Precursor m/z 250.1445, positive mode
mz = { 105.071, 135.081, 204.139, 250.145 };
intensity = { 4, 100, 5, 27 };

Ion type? [M+H]+. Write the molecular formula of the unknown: C14H19NO3. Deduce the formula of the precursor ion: C14H20NO3+. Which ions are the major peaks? 204.139 C13H18NO+; 135.081 C9H11O+; 105.071 C8H9+. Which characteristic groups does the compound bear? carboxylic acid; methoxy; tertiary amine; benzene ring; pyrrolidine. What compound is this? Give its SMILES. COc1ccc(CCN2CCCC2C(=O)O)cc1. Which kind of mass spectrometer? Bruker timsTOF Pro 2. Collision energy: 20 eV. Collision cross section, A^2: 155.9.
